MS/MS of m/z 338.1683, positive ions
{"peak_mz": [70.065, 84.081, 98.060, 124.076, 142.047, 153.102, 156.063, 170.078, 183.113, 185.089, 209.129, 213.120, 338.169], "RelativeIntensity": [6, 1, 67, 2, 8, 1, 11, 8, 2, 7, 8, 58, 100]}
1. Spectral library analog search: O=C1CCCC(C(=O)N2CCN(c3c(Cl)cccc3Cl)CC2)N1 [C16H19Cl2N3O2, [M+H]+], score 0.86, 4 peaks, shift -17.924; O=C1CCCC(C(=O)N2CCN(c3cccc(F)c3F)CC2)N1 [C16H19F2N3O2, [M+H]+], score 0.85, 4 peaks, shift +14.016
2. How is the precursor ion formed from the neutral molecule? [M+H]+
3. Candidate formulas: C8H23F3N7O2P (+2.2 ppm), C17H21F2N3O2 (+2.5 ppm), C12H24FN5O3S (+7.8 ppm), C16H29ClFNOS (-9.5 ppm), C15H20F5N3 (+9.7 ppm); 36 CHNOPSFCl formulas within 10 ppm
4. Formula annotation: C17H21F2N3O2
5. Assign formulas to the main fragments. 213.120 C11H15F2N2+; 156.063 C8H8F2N+; 98.060 C5H8NO+
6. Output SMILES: O=C1CCCC(C(=O)N2CCCN(c3cccc(F)c3F)CC2)N1
7. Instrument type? Bruker timsTOF Pro 2
8. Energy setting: 20/40/60 eV combined
9. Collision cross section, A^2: 171.5
